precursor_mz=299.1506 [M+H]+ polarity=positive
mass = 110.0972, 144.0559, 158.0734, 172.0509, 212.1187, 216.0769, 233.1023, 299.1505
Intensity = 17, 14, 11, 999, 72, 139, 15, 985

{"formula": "C16H18N4O2", "fragments": "216.0769 C11H10N3O2+; 172.0509 C9H6N3O+", "rdbe": "10", "smiles": "O=C(c1cccc(-c2ncn[nH]2)c1)N1CCOC2(CCC2)C1", "instrument": "Bruker timsTOF Pro 2", "collision_energy": "20 eV", "ccs": "170.4"}
